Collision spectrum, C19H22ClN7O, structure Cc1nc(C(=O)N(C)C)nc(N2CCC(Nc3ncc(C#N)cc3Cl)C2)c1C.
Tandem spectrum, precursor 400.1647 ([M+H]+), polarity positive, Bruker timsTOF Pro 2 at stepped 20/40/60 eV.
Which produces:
136.991 (3)
163.099 (3)
174.103 (7)
178.018 (45)
195.125 (3)
206.049 (41)
247.156 (9)
327.113 (4)
400.167 (100)
Ion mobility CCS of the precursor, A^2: 202.3
